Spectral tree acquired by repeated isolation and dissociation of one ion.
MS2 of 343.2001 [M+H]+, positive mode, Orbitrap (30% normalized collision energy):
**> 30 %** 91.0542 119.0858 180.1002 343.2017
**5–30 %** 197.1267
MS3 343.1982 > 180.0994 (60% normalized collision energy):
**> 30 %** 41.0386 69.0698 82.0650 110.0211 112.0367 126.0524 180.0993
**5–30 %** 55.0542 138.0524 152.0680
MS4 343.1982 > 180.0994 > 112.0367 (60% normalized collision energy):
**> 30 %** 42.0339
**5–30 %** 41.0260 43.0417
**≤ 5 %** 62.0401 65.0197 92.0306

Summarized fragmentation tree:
C18H26F3N2O+ -(C10H13NO)-> C8H13F3N+ -(C5H8)-> C3H5F3N+
formula	C18H25F3N2O
smiles	C(NC(=O)C(CC)c1ccccc1)C1CCN(CC(F)(F)F)CC1
